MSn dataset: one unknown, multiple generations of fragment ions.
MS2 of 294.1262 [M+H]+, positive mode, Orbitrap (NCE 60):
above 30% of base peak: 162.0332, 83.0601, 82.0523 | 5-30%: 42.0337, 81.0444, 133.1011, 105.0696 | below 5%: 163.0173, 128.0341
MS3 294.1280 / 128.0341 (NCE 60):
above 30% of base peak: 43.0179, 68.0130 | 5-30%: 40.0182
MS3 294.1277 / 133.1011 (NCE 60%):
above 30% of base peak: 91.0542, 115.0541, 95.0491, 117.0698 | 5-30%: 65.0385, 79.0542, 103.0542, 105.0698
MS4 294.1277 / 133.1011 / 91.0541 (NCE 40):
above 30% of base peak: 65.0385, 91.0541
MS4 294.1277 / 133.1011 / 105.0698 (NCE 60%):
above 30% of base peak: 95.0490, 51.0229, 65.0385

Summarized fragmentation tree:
C14H20N3O2S+, minus C4H7N3O2S gives C10H13+, minus C3H6 gives C7H7+
C14H20N3O2S+, minus C4H7N3O2S gives C10H13+, minus C2H4 gives C8H9+
Question: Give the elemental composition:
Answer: C14H19N3O2S
Question: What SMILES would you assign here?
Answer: Cc1cc(C)cc(C(C)NS(=O)(=O)c2cn(C)cn2)c1
